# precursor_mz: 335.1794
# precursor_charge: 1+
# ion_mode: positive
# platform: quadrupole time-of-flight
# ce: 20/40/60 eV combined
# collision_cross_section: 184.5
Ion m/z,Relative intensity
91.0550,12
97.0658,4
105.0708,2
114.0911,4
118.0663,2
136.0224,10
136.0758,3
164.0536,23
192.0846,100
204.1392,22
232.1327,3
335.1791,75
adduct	[M+H]+
formula	C18H26N2O2S
smiles	C1CCC(CNC(=O)C(c2ccccc2)N2CCSCC2)OC1
